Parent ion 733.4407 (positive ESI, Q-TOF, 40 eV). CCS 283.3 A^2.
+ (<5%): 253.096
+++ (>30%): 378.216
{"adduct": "[2M+Na]+", "formula": "C21H29N3O2", "fragments": "378.216 C21H29N3NaO2+", "rdbe": "9", "groups": "lactam, urea, benzene ring, piperidine", "smiles": "O=C1CCCN1CC(NC(=O)N1CCC2(CCC2)CC1)c1ccccc1"}
